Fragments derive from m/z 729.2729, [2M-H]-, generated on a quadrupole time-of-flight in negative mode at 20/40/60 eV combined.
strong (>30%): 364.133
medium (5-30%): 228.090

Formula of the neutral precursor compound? C17H23N3O4S
